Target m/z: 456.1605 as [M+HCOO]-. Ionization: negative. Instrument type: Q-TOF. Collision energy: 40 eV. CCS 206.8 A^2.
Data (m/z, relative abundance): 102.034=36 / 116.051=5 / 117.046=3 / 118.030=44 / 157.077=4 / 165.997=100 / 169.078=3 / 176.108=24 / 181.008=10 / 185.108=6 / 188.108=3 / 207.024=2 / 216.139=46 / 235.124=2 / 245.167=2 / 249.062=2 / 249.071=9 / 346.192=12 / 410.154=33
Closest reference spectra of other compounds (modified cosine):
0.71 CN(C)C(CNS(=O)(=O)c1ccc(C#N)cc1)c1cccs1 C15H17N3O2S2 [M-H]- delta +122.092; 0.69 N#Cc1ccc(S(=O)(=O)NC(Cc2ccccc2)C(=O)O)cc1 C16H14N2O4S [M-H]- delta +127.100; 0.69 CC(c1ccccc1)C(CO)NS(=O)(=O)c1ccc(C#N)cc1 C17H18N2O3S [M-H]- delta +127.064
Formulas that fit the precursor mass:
C22H25N3O3S (+1.5 ppm), C19H29ClF3NOS (+3.0 ppm), C16H28Cl2FN5O2 (+4.6 ppm), C19H21N7O4 (-7.8 ppm), C19H26ClF4NO2 (+8.5 ppm); 124 CHNOPSFCl formulas within 10 ppm
Determine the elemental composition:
C22H25N3O3S
Fragment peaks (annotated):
410.154 C22H24N3O3S-; 249.071 C12H13N2O2S-; 216.139 C14H18NO-; 188.108 C12H14NO-; 181.008 C7H5N2O2S-; 176.108 C11H14NO-; 165.997 C7H4NO2S-; 102.034 C7H4N-
What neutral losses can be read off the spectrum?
CH2O2 (formic acid from the adduct) to 410.154
Canonical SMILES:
N#Cc1ccc(S(=O)(=O)N2CCC(C(=O)NCCCc3ccccc3)CC2)cc1
